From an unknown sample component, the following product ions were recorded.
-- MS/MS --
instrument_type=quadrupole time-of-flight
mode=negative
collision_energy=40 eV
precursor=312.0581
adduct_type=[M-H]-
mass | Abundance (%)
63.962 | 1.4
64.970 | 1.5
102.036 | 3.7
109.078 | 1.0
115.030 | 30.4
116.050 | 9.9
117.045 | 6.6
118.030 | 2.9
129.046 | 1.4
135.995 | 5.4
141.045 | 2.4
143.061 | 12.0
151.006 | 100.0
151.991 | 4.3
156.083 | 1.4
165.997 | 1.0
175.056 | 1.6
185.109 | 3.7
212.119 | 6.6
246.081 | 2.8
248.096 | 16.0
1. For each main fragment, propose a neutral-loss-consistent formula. 135.995 C7H3ClN-, 102.036 C7H4N-
2. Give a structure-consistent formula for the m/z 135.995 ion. C7H3ClN-
3. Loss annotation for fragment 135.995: C6H12N2O2S
4. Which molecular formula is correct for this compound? C13H16ClN3O2S
5. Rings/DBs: 7
6. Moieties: secondary amine; nitrile; sulfonamide; benzene ring; pyrrolidine; aryl chloride
7. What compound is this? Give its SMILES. N#Cc1ccc(S(=O)(=O)NCCC2CCCN2)c(Cl)c1
